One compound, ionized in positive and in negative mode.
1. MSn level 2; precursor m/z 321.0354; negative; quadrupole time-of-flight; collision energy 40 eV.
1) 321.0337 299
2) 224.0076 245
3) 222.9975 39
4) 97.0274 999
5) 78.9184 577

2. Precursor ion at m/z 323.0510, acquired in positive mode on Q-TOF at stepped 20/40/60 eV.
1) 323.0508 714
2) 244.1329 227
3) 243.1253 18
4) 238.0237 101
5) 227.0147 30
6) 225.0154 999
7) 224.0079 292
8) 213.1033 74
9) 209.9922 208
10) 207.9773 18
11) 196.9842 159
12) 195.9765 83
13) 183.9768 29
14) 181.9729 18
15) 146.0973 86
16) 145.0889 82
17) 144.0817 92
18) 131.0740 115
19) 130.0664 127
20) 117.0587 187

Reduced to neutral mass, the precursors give 322.0427 from 321.0354 as [M-H]-; 322.0437 from 323.0510 as [M+H]+.
FORMULA	C13H15BrN4O
FRAGMENTS	from the [M-H]- precursor, 224.0076 C10H11BrN-; 222.9975 C10H10BrN-; 97.0274 C3H3N3O-; 78.9184 Br-
SMILES	O=c1nc(CN2CCCCc3cc(Br)ccc32)[nH][nH]1
